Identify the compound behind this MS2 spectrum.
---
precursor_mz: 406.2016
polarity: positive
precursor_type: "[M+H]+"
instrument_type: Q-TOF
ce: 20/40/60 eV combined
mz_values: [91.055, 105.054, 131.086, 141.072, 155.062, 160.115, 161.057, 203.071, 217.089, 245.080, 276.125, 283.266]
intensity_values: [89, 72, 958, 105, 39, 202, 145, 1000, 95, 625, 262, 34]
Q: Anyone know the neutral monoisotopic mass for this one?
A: 405.1940
Q: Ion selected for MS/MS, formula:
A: C25H28NO4+
Q: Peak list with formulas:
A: 245.080 C14H13O4+; 203.071 C12H11O3+; 131.086 C10H11+
Q: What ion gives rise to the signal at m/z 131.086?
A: C10H11+
Q: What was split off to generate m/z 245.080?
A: C11H15N
Q: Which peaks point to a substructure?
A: 91.055 = benzyl/tropylium
Q: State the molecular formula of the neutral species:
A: C25H27NO4
Q: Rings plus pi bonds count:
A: 13
Q: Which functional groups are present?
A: amide, methoxy, benzene ring
Q: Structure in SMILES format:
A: COc1ccc2c(C)c(CCC(=O)N(C)C3CCCc4ccccc43)c(=O)oc2c1
